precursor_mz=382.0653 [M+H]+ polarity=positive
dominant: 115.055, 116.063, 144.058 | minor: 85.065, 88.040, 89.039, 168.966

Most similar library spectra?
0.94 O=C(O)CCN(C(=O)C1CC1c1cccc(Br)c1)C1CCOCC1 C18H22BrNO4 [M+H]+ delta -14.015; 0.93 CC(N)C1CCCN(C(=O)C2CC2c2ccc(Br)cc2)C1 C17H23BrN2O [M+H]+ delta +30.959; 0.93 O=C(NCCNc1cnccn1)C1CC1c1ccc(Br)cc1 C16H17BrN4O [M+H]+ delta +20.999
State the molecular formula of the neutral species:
C17H20BrNO4
Formula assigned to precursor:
C17H21BrNO4+
The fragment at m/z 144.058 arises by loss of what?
C7H13BrNO3
Structure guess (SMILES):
O=C(O)CN(C(=O)C1CC1c1cccc(Br)c1)C1CCOCC1
Instrument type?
Bruker timsTOF Pro 2
Collision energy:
60 eV
Collision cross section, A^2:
180.8
